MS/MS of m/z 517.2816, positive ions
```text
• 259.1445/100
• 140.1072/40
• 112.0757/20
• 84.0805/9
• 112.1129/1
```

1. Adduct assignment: [2M+H]+
2. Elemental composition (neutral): C15H18N2O2
3. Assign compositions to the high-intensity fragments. 259.1445 C15H19N2O2+, 140.1072 C8H14NO+, 112.0757 C6H10NO+, 84.0805 C5H10N+
4. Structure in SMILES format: C1CCCC(=O)N1CCCOc1cccc(C#N)c1
5. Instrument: Bruker timsTOF Pro 2
6. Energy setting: 20/40/60 eV combined
7. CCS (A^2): 214.3
